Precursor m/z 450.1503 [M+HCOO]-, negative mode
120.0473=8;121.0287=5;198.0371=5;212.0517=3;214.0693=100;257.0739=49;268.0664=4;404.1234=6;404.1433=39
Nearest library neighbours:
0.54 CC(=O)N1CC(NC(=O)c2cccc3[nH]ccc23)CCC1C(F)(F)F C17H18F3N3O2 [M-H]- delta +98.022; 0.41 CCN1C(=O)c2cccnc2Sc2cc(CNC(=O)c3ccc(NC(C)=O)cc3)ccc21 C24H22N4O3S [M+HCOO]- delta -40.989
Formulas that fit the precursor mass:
C12H26ClF2N7O2S (-1.1 ppm), C22H28ClNO2S (-2.1 ppm), C23H23N3O2S (+2.5 ppm); 138 CHNOPSFCl formulas within 10 ppm
What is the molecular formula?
C23H23N3O2S
Which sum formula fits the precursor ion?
C24H24N3O4S-
Losses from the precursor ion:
CH2O2 (formic acid from the adduct) to 404.1433
Name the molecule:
N-[2-({2-[(2,5-dimethylphenyl)sulfanyl]pyridin-3-yl}formamido)ethyl]benzamide
Enter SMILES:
Cc1ccc(C)c(Sc2ncccc2C(=O)NCCNC(=O)c2ccccc2)c1
Which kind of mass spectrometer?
Bruker timsTOF Pro 2
Which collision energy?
40 eV
CCS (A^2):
288.9
